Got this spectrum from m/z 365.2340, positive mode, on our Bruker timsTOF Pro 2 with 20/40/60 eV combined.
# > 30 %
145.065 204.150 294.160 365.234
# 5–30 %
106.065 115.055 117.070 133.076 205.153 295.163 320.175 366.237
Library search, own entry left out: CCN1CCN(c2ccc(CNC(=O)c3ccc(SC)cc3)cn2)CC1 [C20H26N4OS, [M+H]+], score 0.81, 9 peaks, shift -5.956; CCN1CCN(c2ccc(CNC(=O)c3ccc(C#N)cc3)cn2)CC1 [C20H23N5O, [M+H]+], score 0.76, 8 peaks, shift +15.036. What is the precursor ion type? [M+H]+. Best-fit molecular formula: C22H28N4O. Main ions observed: 294.160 C18H20N3O+, 204.150 C12H18N3+, 145.065 C10H9O+. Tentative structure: CCN1CCN(c2ccc(CNC(=O)c3ccc4c(c3)CCC4)cn2)CC1. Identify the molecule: N-{[6-(4-ethylpiperazin-1-yl)pyridin-3-yl]methyl}-2,3-dihydro-1H-indene-5-carboxamide.
